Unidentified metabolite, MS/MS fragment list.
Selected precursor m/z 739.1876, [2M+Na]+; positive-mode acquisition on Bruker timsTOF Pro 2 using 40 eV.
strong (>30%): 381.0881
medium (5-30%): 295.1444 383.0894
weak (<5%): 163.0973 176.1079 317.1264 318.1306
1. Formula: C18H18N2O4S
2. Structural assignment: O=S(=O)(Cc1noc2ccccc12)N1CC(CO)Cc2ccccc21
